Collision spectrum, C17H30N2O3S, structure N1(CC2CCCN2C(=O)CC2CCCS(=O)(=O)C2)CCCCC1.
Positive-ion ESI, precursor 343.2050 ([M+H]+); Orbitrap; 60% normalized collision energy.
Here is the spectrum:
high (30-100%)	84.0808	164.1073	258.1163
mid (5-30%)	81.0699	125.0836	138.0916	147.0476	150.0915	165.1151	175.0427	178.1230	192.1386
low (0-5%)	55.0543	56.0495	67.0543	83.0856	136.0759	139.0994	151.0993	193.1465
